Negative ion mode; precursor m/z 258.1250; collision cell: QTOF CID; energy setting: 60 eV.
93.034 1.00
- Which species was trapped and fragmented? [M-H]-
- Neutral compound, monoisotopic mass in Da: 259.1321
- Candidate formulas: C14H17N3O2 (+0.8 ppm), C9H17F4N3O (+5.8 ppm), C8H19F2N3O4 (-8.1 ppm); 12 CHNOPSFCl formulas within 10 ppm
- What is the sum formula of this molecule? C14H17N3O2
- Does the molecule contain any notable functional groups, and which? amide, benzene ring, pyrazole
- Proposed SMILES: c1(C(=O)NC(C)COc2ccccc2)cc(C)n[nH]1
